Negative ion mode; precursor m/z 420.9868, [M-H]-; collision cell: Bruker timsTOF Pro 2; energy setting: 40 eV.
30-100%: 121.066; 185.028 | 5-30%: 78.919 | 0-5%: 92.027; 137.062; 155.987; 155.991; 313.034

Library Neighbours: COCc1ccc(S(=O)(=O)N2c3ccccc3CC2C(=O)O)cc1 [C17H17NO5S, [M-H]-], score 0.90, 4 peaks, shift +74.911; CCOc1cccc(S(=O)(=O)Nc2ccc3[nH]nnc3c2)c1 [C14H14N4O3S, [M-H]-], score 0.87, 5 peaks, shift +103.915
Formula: C17H15BrN2O4S
Fragments: 185.028 C8H9O3S-, 121.066 C8H9O-, 78.919 Br-
Diagnostic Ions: 78.919 = bromide
Groups: sulfonamide, benzene ring, aryl bromide
Smiles: c1ccc(S(=O)(=O)Nc2noc(-c3ccccc3)c2Br)cc1OCC
